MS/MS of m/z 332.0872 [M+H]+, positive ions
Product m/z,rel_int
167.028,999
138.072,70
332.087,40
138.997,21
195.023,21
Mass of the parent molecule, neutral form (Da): 331.0791. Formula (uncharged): C16H14FN3O2S. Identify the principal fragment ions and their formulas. 138.072 C8H9FN+. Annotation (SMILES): O=C(Nc1nc(C2CC2)cs1)C(=O)N1CCc2cccc(F)c21. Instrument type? Bruker timsTOF Pro 2. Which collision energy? 20 eV. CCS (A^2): 176.6.
